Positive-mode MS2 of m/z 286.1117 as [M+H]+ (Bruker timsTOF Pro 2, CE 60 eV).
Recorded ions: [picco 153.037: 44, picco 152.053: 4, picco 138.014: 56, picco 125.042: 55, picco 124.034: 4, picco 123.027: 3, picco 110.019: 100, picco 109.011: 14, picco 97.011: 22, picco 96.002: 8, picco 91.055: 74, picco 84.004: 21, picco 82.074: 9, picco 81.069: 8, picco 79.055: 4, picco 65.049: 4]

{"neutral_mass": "285.1035", "formula": "C13H19NO4S", "fragments": "138.014 C7H6OS+, 125.042 C7H9S+, 110.019 C6H6S+", "groups": "carboxylic acid; amide; methoxy; thiophene", "smiles": "COCCC(NC(=O)c1ccc(C(C)C)s1)C(=O)O"}
